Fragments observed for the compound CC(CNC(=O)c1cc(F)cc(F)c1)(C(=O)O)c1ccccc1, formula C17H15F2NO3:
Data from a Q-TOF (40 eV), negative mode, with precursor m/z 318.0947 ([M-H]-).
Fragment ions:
156.0267 1.00 C7H4F2NO-
113.0205 0.21 C6H3F2-
93.0145 0.10 C6H2F-
